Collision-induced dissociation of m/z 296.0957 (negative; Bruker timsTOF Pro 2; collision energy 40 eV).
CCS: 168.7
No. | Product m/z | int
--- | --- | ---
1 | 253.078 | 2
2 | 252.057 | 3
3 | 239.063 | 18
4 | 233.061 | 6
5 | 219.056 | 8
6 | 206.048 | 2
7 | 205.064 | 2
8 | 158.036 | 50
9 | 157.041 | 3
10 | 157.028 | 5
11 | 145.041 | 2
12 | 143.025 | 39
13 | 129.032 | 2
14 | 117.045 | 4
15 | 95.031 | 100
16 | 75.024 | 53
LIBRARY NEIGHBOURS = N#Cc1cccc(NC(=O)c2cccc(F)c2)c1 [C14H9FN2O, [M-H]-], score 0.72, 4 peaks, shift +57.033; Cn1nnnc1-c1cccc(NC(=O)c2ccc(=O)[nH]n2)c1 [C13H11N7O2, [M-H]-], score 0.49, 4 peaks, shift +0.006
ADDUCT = [M-H]-
NEUTRAL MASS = 297.1026
CANDIDATE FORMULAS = C15H12FN5O (+1.3 ppm), C15H20FNS2 (+2.9 ppm), C14H16FNO5 (+5.8 ppm), C9H14F3N5O3 (-6.4 ppm), C11H18ClF2N3O2 (-8.7 ppm); 30 CHNOPSFCl formulas within 10 ppm
FORMULA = C15H12FN5O
FRAGMENTS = 95.031 C6H4F-; 75.024 C6H3-
SMILES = c1cc(NC(=O)c2ccccc2F)cc(-c2nnnn2C)c1
